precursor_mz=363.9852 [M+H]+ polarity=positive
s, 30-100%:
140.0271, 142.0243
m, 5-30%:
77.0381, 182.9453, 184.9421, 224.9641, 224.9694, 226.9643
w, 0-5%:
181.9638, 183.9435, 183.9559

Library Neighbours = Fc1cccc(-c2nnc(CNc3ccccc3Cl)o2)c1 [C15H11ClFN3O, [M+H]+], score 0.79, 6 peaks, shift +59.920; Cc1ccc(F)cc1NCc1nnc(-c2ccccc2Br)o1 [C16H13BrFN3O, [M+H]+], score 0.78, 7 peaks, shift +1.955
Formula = C15H11BrClN3O
Fragments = 224.9641 C8H6BrN2O+; 140.0271 C7H7ClN+; 77.0381 C6H5+
Diagnostic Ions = 77.0381 = phenyl
Groups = aniline nitrogen, benzene ring, aryl chloride, aryl bromide
Smiles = Clc1ccccc1NCc1nnc(-c2ccccc2Br)o1
Instrument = Bruker timsTOF Pro 2
Collision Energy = 40 eV
Ccs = 168.8
